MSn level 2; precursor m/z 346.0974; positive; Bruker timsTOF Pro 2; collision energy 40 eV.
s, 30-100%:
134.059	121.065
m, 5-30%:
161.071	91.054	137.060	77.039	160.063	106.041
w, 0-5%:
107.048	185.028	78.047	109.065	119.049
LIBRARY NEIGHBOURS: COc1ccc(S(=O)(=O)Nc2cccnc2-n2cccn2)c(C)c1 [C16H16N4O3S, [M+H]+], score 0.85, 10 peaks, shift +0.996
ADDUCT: [M+H]+
NEUTRAL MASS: 345.0896
CANDIDATE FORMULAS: C10H18F3N5OS2 (-1.1 ppm), C9H14F3N5O6 (+1.5 ppm), C15H15N5O3S (+1.6 ppm), C19H17ClFNO2 (-8.9 ppm); 87 CHNOPSFCl formulas within 10 ppm
FORMULA: C15H15N5O3S
FRAGMENTS: 121.065 C8H9O+, 91.054 C7H7+, 77.039 C6H5+
SMILES: COc1ccc(S(=O)(=O)Nc2cccnc2-n2cncn2)c(C)c1
